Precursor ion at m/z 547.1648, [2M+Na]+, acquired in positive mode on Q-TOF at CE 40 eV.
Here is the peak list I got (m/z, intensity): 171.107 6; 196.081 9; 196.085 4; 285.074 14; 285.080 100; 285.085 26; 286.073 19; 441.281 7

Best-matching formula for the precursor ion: C24H28N8NaO2S2+. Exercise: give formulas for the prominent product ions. 196.085 C10H11N3Na+. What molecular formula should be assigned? C12H14N4OS. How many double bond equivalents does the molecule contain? 8. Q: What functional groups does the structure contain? amide; thioether; benzene ring. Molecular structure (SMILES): Cc1ccc(-n2cnnc2SCC(N)=O)c(C)c1. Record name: 2-{[4-(2,4-dimethylphenyl)-4H-1,2,4-triazol-3-yl]sulfanyl}acetamide.
